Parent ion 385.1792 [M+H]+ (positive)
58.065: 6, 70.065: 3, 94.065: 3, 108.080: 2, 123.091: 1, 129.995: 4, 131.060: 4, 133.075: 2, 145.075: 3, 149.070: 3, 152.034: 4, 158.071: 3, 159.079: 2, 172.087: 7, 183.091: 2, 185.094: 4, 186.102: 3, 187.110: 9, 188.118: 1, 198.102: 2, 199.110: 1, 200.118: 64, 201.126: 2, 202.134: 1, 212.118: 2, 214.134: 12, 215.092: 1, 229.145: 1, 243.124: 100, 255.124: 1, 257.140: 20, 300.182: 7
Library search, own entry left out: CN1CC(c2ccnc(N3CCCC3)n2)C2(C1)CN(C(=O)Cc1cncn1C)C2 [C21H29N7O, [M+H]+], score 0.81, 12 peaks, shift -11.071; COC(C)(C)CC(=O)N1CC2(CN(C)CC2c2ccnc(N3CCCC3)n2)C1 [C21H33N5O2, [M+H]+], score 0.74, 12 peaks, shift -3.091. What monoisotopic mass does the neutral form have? 384.1732. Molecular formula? C19H24N6OS. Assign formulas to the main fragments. 300.182 C16H22N5O+; 257.140 C14H17N4O+; 243.124 C13H15N4O+; 214.134 C13H16N3+; 200.118 C12H14N3+; 187.110 C11H13N3+; 172.087 C10H10N3+; 58.065 C3H8N+. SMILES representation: CN1CC(c2ccnc(N3CCCC3)n2)C2(C1)CN(C(=O)c1nccs1)C2. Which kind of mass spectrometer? Orbitrap ID-X. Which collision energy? NCE 60%.
